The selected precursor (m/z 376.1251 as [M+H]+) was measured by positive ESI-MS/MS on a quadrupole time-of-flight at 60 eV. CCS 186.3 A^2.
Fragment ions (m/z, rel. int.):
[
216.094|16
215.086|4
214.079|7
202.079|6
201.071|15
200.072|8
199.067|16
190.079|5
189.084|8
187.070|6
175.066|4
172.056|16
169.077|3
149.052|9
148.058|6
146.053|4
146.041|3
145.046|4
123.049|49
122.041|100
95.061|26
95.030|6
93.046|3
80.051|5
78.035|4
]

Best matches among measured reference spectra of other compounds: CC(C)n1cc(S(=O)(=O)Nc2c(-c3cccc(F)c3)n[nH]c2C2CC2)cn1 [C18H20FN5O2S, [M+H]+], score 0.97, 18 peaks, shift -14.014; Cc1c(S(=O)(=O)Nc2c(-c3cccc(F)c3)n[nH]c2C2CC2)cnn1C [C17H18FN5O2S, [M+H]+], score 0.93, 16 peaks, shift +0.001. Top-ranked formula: C17H18FN5O2S. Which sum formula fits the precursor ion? C17H19FN5O2S+. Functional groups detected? sulfonamide, benzene ring, pyrazole, aryl fluoride. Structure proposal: S(=O)(=O)(Nc1c(-c2cccc(F)c2)n[nH]c1C1CC1)c1cnn(CC)c1.
